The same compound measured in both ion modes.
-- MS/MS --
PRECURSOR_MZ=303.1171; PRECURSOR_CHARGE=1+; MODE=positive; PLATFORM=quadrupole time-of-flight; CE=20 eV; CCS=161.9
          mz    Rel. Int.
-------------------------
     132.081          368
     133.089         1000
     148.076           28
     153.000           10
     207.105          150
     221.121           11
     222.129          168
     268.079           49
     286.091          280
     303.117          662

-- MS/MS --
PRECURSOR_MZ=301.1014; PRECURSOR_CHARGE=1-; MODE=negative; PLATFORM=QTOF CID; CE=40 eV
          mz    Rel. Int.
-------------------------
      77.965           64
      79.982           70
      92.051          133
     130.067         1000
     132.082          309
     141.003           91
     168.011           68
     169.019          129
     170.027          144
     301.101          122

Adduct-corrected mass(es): 302.1098 from 303.1171 as [M+H]+, 302.1087 from 301.1014 as [M-H]-.
- Formula: C16H18N2O2S
- Fragment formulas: from the [M-H]- precursor, 170.027 C7H8NO2S-; 169.019 C7H7NO2S-; 141.003 C6H5O2S-; 132.082 C9H10N-; 130.067 C9H8N-
- Please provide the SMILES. Cc1cccc2c1N(Cc1ccccc1S(N)(=O)=O)CC2
